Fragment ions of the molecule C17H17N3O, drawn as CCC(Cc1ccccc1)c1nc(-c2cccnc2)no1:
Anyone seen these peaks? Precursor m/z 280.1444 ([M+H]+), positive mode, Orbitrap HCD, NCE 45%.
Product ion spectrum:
w (0-5%):
189.0898 [C10H11N3O+]
m (5-30%):
121.0397 [C6H5N2O+], 105.0447 [C6H5N2+], 280.1449 [C17H18N3O+]
s (30-100%):
174.0664 [C9H8N3O+]
